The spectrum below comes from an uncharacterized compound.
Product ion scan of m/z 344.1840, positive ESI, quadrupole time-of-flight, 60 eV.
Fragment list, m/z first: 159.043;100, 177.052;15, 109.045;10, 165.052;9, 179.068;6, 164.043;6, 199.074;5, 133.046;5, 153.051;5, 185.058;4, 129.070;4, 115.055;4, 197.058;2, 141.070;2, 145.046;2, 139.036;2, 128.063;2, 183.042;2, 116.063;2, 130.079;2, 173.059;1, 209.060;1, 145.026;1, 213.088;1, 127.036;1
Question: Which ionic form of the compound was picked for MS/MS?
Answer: [M+H]+
Question: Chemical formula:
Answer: C18H24F3NO2
Question: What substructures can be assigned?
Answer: amide; benzene ring; trifluoromethyl
Question: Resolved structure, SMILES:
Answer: C(C)C(C)C(=O)NCC1(c2cccc(C(F)(F)F)c2)CCOCC1
